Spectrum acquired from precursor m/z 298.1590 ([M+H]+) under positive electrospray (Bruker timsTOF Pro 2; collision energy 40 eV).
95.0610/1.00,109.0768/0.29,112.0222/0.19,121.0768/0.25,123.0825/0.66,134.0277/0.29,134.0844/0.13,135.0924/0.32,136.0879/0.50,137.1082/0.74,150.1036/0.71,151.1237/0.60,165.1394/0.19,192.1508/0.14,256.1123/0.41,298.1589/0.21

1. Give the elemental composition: C14H23N3O2S
2. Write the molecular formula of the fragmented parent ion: C14H24N3O2S+
3. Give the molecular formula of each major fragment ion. 256.1123 C11H18N3O2S+, 151.1237 C9H15N2+, 150.1036 C8H12N3+, 137.1082 C8H13N2+, 95.0610 C5H7N2+
4. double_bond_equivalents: 5
5. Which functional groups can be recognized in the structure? sulfonamide, piperidine, pyrazole
6. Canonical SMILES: CCCn1nccc1C1CCN(S(=O)(=O)C2CC2)CC1
7. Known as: 1-(cyclopropanesulfonyl)-4-(1-propyl-1H-pyrazol-5-yl)piperidine
